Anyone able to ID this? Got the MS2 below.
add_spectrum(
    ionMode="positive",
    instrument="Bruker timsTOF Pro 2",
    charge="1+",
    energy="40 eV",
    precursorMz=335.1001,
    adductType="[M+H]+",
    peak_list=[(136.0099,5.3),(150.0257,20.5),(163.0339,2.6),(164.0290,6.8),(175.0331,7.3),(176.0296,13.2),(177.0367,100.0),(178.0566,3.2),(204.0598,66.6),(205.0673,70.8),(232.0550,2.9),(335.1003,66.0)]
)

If [M+H]+ is correct, the neutral compound is 335.1001 - 1.0073 = 334.0928 Da.
Mass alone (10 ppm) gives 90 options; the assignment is C15H18N4OS2, error +1.9 ppm, RDBE 9.
Peak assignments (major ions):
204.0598 C10H10N3S+, loss of C5H9NOS
175.0331 C9H7N2S+, loss of C6H12N2OS
164.0290 C7H6N3S+, loss of C8H13NOS
150.0257 C7H6N2S+, loss of C8H13N2OS
136.0099 C6H4N2S+, loss of C9H15N2OS
Explained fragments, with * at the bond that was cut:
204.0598 *C1CCCN1c1ncnc2ccsc12
164.0290 *CN(*)c1ncnc2ccsc12
136.0099 *c1ncnc2ccsc12
Annotation: N1(c2ncnc3ccsc23)CCCC1C(=O)N1CCSCC1, C15H18N4OS2
FYI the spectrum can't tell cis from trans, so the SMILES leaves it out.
